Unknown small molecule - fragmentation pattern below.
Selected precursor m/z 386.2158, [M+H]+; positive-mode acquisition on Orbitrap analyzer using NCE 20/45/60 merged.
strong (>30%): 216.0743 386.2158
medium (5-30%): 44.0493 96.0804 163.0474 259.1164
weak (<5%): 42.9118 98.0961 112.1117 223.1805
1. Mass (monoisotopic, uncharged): 385.2089
2. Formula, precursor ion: C18H27F3N5O+
3. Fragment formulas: 259.1164 C11H14F3N4+, 216.0743 C9H9F3N3+, 44.0493 C2H6N+
4. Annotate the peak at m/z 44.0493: C2H6N+
5. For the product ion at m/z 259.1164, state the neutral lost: C7H13NO
6. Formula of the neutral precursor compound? C18H26F3N5O
7. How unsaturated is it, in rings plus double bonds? 7
8. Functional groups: amide; tertiary amine; aniline nitrogen; piperidine; pyrimidine; trifluoromethyl
9. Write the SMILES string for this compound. O=C(CN1CCC(Nc2cc(C(F)(F)F)ncn2)CC1)N1CCCCCC1
